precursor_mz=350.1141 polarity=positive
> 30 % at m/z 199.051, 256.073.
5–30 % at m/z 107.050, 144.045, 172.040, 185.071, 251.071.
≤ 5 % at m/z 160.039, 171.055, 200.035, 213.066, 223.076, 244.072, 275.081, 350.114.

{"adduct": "[M+H]+", "neutral_mass": "349.1063", "candidate_formulas": "C19H15N3O4 (+1.6 ppm), C17H20FN3S2 (-4.1 ppm), C8H16F4N7O2P (+8.3 ppm); 87 CHNOPSFCl formulas within 10 ppm", "formula": "C19H15N3O4", "fragments": "256.073 C13H10N3O3+, 251.071 C16H11O3+, 144.045 C9H6NO+", "smiles": "Cc1nonc1NC(=O)c1oc2ccccc2c1COc1ccccc1", "instrument": "Bruker timsTOF Pro 2", "collision_energy": "20 eV", "ccs": "183.2"}
